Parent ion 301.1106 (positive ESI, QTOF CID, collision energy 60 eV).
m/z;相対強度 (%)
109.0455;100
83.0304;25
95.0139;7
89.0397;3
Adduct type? [M+H]+. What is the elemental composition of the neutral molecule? C15H13FN4O2. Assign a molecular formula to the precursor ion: C15H14FN4O2+. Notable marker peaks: 109.0455 = fluorobenzyl. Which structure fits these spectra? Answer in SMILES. Cc1c(NC(=O)c2ccoc2)nnn1Cc1ccccc1F.
